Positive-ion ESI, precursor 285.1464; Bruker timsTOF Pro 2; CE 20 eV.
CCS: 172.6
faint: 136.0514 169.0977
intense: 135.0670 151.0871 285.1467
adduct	[M+H]+
neutral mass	284.1386
candidate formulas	C11H25O6P (+0.9 ppm), C14H16N6O (+2.0 ppm), C12H21N4O2P (-3.8 ppm), C12H26FO2PS (+5.7 ppm); 26 CHNOPSFCl formulas within 10 ppm
formula	C14H16N6O
fragments	151.0871 C8H11N2O+; 135.0670 C6H7N4+
rdbe	10
groups	amide, pyrazole, pyrimidine
smiles	CC(C)(C)c1cc(C(=O)Nc2ccnc3ccnn23)[nH]n1
name	3-tert-butyl-N-{pyrazolo[1,5-a]pyrimidin-7-yl}-1H-pyrazole-5-carboxamide
